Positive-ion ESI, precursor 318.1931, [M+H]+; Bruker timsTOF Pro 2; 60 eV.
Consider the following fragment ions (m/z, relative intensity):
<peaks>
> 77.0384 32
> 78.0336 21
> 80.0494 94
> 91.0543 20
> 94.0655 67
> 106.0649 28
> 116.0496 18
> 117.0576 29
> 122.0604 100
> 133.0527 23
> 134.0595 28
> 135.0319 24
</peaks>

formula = C16H23N5O2
smiles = COc1ccc(C2OCCC2NCc2cn(C(C)C)nn2)cn1
name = (2R,3S)-2-(6-methoxypyridin-3-yl)-N-{[1-(propan-2-yl)-1H-1,2,3-triazol-4-yl]methyl}oxolan-3-amine
